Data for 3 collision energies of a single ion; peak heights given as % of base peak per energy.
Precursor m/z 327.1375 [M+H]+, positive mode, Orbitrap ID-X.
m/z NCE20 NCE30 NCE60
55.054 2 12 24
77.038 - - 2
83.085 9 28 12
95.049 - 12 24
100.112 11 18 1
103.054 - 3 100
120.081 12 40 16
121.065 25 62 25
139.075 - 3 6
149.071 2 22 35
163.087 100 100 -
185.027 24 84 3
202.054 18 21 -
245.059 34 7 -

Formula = C15H22N2O4S
Name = Hydroxyhexamide
Smiles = CC(O)c1ccc(S(=O)(=O)NC(=O)NC2CCCCC2)cc1
